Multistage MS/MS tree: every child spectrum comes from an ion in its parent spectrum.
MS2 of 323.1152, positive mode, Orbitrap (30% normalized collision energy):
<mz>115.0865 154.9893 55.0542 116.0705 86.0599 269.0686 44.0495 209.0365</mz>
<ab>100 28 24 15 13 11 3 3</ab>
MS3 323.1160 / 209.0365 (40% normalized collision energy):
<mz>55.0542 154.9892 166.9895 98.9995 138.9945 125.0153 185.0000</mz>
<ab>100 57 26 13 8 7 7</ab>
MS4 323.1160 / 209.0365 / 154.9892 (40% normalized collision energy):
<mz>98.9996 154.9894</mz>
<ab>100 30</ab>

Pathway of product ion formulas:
C16H20ClN2O3+, minus C5H10N2O gives C11H10ClO2+, minus C4H6 gives C7H4ClO2+
adduct: [M+H]+
formula: C16H19ClN2O3
smiles: CNC(=O)C1CN(C(=O)c2c(Cl)cccc2OCC2CC2)C1
